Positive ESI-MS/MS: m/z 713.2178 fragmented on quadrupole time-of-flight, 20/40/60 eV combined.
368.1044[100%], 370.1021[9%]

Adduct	[2M+Na]+
Formula	C17H19N3O3S
